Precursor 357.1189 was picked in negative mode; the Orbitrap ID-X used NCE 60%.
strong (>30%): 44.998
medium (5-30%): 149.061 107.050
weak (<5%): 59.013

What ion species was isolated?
[M+HCOO]-
Deduce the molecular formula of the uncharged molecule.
C15H20O7
Rings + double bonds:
6
Can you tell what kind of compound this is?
Carbohydrates and carbohydrate conjugates
Which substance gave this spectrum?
Juniperoside III
SMILES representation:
c1cc(C)c(C(C)=O)c(OC2OC(CO)C(O)C(O)C2O)c1
